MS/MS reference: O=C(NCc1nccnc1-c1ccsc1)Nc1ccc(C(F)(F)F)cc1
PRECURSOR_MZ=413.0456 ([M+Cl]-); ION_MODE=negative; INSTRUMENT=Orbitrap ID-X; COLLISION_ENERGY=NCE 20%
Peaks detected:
Large [30-100%]: 160.0371 216.0226
Medium [5-30%]: 190.0437 377.0678
Small [0-5%]: 413.0437
